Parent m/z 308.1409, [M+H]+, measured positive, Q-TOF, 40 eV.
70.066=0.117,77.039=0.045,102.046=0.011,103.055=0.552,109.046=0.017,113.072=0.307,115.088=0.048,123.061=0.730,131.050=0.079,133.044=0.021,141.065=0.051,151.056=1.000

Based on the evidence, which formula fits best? C15H18FN3O3. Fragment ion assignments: 151.056 C9H8FO+; 141.065 C6H9N2O2+; 131.050 C9H7O+; 123.061 C8H8F+; 115.088 C5H11N2O+; 113.072 C5H9N2O+; 70.066 C4H8N+. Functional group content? amide, urea, benzene ring, pyrrolidine, aryl fluoride. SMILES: NC(=O)N1CCCC1C(=O)NC1CCOc2c(F)cccc21.
